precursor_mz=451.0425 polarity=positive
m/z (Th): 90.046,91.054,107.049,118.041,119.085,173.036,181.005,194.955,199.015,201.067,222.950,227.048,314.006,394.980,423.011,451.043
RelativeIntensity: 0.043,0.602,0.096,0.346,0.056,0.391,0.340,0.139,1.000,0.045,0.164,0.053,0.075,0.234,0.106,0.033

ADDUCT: [M+H]+
FORMULA: C19H20BrN2O4P
DIAGNOSTIC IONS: 91.054 = benzyl/tropylium
CLASS: Anilides
NAME: Ibrolipim
SMILES: CCOP(=O)(Cc1ccc(C(=O)Nc2ccc(Br)cc2C#N)cc1)OCC
INSTRUMENT: Orbitrap ID-X
COLLISION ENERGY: stepped or merged NCE 20/30/60
